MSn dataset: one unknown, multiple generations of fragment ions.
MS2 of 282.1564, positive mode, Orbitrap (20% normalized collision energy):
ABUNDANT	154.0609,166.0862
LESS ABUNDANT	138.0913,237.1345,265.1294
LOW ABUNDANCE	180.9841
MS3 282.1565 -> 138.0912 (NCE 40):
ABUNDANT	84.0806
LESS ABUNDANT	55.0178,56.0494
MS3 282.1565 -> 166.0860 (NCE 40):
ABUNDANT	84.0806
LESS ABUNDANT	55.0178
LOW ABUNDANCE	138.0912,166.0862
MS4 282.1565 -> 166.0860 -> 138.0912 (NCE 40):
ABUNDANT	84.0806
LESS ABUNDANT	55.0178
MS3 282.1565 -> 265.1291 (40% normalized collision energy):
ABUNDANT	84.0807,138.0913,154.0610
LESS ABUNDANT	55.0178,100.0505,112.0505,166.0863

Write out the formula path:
C12H20N5O3+ -(C4H8N4O2)-> C8H12NO+
C12H20N5O3+ -(C3H8N4O)-> C9H12NO2+ -(CO)-> C8H12NO+
C12H20N5O3+ -(H3N)-> C12H17N4O3+
By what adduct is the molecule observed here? [M+H]+. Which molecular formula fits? C12H19N5O3. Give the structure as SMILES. Cn1cnn(CCC(=O)N2CCCCC2C(N)=O)c1=O. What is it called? 1-[3-(4-methyl-5-oxo-4,5-dihydro-1H-1,2,4-triazol-1-yl)propanoyl]piperidine-2-carboxamide.
